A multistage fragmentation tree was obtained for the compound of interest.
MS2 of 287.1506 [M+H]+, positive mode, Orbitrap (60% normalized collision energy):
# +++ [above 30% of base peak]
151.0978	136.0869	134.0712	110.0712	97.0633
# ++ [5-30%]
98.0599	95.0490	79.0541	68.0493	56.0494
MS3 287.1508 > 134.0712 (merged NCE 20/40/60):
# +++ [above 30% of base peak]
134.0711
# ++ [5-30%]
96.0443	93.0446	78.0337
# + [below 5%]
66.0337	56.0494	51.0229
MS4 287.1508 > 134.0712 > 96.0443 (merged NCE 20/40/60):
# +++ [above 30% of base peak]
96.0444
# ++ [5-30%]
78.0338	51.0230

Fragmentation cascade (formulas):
C15H19N4O2+ -(C8H11NO2)-> C7H8N3+
FORMULA: C15H18N4O2
SMILES: Cc1nc2n(n1)CC(NC(=O)COc1ccccc1)CC2
